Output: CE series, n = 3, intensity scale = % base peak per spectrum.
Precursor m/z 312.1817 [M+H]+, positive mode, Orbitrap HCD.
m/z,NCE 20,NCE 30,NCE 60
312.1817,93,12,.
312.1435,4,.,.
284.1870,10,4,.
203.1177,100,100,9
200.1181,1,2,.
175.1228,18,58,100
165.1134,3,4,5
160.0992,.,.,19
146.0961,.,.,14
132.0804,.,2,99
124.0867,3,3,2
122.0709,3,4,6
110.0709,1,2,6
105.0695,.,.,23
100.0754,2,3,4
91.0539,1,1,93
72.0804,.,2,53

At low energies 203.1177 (C12H15N2O+) dominates the spectrum; 175.1228 (C11H15N2+) does so at high energies.
{"fragments": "203.1177 C12H15N2O+, 175.1228 C11H15N2+, 160.0992 C10H12N2+, 146.0961 C10H12N+, 132.0804 C9H10N+, 105.0695 C8H9+, 91.0539 C7H7+, 72.0804 C4H10N+", "formula": "C17H21N5O", "smiles": "C1CCn2c1nnc2CN1CCN(Cc2ccccc2)C(=O)C1"}
